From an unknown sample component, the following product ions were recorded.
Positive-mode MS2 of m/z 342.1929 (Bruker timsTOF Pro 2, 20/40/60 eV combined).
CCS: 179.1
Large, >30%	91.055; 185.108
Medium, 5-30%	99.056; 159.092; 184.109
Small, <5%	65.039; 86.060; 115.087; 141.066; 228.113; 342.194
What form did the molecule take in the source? [M+H]+
Theoretical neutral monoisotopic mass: 341.1852
Parent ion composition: C18H24N5O2+
Which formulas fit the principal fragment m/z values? 185.108 C12H13N2+, 184.109 C8H14N3O2+, 159.092 C10H11N2+, 99.056 C4H7N2O+, 91.055 C7H7+
What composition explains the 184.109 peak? C8H14N3O2+
Which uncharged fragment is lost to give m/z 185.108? C6H11N3O2
Substructure-indicative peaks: 91.055 = benzyl/tropylium
What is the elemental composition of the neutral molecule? C18H23N5O2
Compute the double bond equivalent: 10
Detected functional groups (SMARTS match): lactam; urea; benzene ring; pyrazole
2D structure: CC(NC(=O)N1CCNC(=O)CC1)c1cnn(Cc2ccccc2)c1
